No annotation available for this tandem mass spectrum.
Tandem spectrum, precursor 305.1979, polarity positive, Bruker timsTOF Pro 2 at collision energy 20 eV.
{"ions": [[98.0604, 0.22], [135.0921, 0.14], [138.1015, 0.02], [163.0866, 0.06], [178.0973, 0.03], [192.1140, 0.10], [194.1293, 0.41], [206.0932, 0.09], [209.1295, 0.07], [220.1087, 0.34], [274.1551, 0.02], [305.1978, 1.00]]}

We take [M+H]+, so the intact neutral weighs 305.1979 - 1.0073 = 304.1906 Da.
Neutral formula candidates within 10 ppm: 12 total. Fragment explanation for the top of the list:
C16H24N4O2 +2.3 ppm, 99%
C14H29N2O3P -3.1 ppm, 79%
C11H25ClN8 +5.1 ppm, 73%
C9H21FN10O +7.4 ppm, 83%
Note: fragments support C16H24N4O2 best. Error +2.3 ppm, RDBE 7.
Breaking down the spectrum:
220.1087 C11H14N3O2+, loss of C5H11N
209.1295 C11H17N2O2+, loss of C5H8N2
206.0932 C10H12N3O2+, loss of C6H13N
194.1293 C10H16N3O+, loss of C6H9NO
192.1140 C10H14N3O+, loss of C6H11NO
135.0921 C8H11N2+, loss of C8H14N2O2
98.0604 C5H8NO+, loss of C11H17N3O
Fragmentation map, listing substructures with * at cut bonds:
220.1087 *C(=O)C1CC(=O)N(C)C1c1cnn(C)c1C
209.1295 *C1C(C(=O)NCC=C(C)C)CC(=O)N1C
194.1293 *C1CC(=O)N(C)C1c1cnn(C)c1C
192.1140 *C1CC(=O)N(C)C1c1cnn(C)c1C
The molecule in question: (2S,3S)-2-(1,5-dimethyl-1H-pyrazol-4-yl)-1-methyl-N-(3-methylbut-2-en-1-yl)-5-oxopyrrolidine-3-carboxamide (C16H24N4O2), SMILES C(=O)(NCC=C(C)C)C1CC(=O)N(C)C1c1cnn(C)c1C.
